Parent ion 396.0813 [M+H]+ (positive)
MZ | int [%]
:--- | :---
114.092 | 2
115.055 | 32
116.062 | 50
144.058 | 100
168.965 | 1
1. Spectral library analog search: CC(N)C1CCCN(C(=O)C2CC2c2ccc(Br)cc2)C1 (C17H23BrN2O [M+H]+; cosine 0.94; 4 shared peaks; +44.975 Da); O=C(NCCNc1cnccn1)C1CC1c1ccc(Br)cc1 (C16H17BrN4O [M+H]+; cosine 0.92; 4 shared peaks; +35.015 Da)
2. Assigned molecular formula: C18H22BrNO4
3. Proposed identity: 3-{1-[2-(3-bromophenyl)cyclopropyl]-N-(oxan-4-yl)formamido}propanoic acid
4. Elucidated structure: O=C(O)CCN(C(=O)C1CC1c1cccc(Br)c1)C1CCOCC1
5. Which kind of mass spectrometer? Bruker timsTOF Pro 2
6. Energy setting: 60 eV
7. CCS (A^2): 186.1
